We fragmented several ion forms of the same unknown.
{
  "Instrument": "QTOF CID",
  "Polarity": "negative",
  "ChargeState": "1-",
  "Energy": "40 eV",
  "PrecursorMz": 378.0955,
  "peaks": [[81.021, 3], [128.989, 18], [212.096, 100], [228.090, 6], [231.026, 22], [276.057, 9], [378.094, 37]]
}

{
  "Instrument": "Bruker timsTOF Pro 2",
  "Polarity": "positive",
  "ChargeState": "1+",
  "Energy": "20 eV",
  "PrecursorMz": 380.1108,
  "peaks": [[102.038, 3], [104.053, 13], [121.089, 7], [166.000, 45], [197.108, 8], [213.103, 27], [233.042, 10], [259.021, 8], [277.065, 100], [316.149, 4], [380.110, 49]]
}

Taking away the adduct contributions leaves 379.1028 from 378.0955 as [M-H]-; 379.1035 from 380.1108 as [M+H]+.
{"formula": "C17H21N3O3S2", "fragments": "from the [M-H]- precursor, 231.026 C8H11N2O2S2-, 212.096 C13H12N2O-, 128.989 C4H3NO2S-", "smiles": "Cc1cccc(NC(=O)c2cc(S(=O)(=O)N3CCSCC3)c[nH]2)c1C"}
